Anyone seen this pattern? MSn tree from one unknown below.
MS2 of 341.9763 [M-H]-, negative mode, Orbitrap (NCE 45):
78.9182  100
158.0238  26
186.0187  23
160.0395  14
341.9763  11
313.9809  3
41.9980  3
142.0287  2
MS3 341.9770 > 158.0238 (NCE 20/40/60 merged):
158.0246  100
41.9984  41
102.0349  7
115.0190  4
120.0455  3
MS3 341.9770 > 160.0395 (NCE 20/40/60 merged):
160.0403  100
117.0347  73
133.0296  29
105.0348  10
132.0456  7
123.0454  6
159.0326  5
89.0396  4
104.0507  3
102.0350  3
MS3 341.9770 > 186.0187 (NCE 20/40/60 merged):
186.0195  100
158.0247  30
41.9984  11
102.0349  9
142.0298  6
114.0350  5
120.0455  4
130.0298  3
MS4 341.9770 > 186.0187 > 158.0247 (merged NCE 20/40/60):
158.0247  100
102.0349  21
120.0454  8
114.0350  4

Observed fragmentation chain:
C16H9BrNO3- -(C7H5BrO)-> C9H4NO2-
C16H9BrNO3- -(C7H3BrO)-> C9H6NO2-
C16H9BrNO3- -(C6H5Br)-> C10H4NO3- -(CO)-> C9H4NO2-
{"formula": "C16H10BrNO3", "smiles": "O=C(Nc1ccc2oc(=O)ccc2c1)c1cccc(Br)c1", "name": "3-bromo-N-(2-oxo-2H-chromen-6-yl)benzamide"}
